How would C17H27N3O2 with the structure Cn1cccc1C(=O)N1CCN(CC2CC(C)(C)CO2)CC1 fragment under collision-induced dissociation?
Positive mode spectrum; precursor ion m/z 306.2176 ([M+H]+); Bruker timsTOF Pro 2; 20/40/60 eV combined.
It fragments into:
Abundant at m/z 108.045 [C6H6NO+] 306.218 [C17H28N3O2+].
Less abundant at m/z 80.050 [C5H6N+] 225.160 [C12H21N2O2+].
Ion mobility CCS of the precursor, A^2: 181.8
